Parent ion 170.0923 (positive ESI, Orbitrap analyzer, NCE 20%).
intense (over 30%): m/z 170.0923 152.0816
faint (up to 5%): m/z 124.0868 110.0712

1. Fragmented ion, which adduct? [M+H]+
2. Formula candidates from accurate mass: C7H11N3O2 (-0.6 ppm)
3. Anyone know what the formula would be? C7H11N3O2
4. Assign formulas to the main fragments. 152.0816 C7H10N3O+, 110.0712 C5H8N3+
5. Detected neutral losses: H2O (water) to 152.0816, C2H4O2 (acetic acid) to 110.0712
6. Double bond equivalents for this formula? 4
7. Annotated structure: c1(C)nnc(CCC(=O)O)n1C
